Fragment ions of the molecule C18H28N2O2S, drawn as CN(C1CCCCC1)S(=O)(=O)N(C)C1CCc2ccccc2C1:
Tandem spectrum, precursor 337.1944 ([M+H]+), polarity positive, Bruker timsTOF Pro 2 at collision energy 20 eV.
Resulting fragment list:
96.012 = 2; 125.038 = 11; 129.070 = 3; 131.086 = 100; 207.117 = 2; 255.117 = 13
CCS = 172.6
